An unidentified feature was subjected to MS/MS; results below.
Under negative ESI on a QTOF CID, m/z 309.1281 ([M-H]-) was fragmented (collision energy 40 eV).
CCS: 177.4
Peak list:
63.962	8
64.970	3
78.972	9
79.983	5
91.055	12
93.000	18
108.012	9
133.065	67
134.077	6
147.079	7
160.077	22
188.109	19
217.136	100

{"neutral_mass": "310.1351", "precursor_ion": "C15H21N2O3S-", "fragments": "217.136 C13H17N2O-, 188.109 C12H14NO-, 160.077 C10H10NO-, 133.065 C9H9O-, 93.000 C2H5O2S-", "formula": "C15H22N2O3S", "rdbe": "6", "groups": "amide, sulfonamide, benzene ring, piperidine", "smiles": "CCS(=O)(=O)N1CCC(NC(=O)c2cccc(C)c2)CC1"}
